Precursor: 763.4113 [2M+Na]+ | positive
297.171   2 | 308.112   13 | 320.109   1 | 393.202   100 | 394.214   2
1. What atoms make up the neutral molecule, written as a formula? C19H26N6O2
2. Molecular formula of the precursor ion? C38H52N12NaO4+
3. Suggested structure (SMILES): CC(C)c1cc(NC(=O)C2CC(=O)N(C(C)(C)C)C2)n(-c2ncccn2)n1
4. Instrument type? Bruker timsTOF Pro 2
5. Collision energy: 60 eV
6. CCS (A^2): 285.6
